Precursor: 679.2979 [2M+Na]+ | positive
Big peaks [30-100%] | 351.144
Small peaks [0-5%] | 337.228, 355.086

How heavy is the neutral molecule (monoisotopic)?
328.1535
Write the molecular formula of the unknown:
C17H20N4O3
Q: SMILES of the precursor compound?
CCn1c(=O)[nH]c2ccc(C(=O)N3CC(N4CCCC4=O)C3)cc21
Identify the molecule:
1-ethyl-6-[3-(2-oxopyrrolidin-1-yl)azetidine-1-carbonyl]-2,3-dihydro-1H-1,3-benzodiazol-2-one
Which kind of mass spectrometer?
Bruker timsTOF Pro 2
Collision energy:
40 eV
CCS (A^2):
256.7
